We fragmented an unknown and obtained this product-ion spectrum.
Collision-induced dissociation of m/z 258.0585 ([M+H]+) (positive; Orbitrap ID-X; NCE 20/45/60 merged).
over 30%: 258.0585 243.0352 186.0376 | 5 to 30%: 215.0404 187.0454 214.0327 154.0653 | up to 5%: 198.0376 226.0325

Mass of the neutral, [M+H]+ basis: 258.0585 - 1.0073 = 257.0512 Da
Against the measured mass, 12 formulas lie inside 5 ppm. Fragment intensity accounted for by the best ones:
C12H5F2N5 -0.3 ppm, 35%
C6H13ClFN5OS -0.4 ppm, 53%
C8H10F3NO5 +0.5 ppm, 95%
C14H11NO2S +0.7 ppm, 100%
C6H15N3O4S2 +3.2 ppm, 41%
Preferred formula C14H11NO2S -- +0.7 ppm, RDBE 10, strongest fragment support.
Fragment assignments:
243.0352 C13H9NO2S+, loss of a methyl radical (CH3)
226.0325 C13H8NOS+, loss of methanol (CH4O)
215.0404 C12H9NOS+, loss of C2H3O
214.0327 C12H8NOS+, loss of C2H4O
198.0376 C12H8NS+, loss of C2H4O2
Which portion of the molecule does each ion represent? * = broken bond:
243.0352 *Oc1cc(-c2nc3ccccc3s2)ccc1O
226.0325 *c1cc(-c2nc3ccccc3s2)ccc1O
The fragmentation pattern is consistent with O(C)c1cc(-c2nc3ccccc3s2)ccc1O, formula C14H11NO2S.
Predicted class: Benzenoids > Phenols > Methoxyphenols
